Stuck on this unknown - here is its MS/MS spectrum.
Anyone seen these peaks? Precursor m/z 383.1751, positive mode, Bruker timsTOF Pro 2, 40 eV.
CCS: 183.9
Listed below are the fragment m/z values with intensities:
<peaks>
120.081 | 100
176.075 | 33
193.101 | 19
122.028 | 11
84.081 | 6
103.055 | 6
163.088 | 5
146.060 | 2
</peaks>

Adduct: [M+H]+
Formula: C17H26N4O4S
Name: 2-(carbamoylamino)-N-[1-(ethanesulfonyl)piperidin-4-yl]-3-phenylpropanamide
Smiles: CCS(=O)(=O)N1CCC(NC(=O)C(Cc2ccccc2)NC(N)=O)CC1
